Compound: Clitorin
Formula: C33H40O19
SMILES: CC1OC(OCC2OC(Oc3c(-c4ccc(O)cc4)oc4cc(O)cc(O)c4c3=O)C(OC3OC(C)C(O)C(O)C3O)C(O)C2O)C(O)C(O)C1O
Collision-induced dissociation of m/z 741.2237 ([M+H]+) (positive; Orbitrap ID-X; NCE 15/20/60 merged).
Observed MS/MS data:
71.049 82
85.028 105
129.054 70
147.065 34
153.018 30
239.092 22
287.056 999
293.124 21
449.109 133
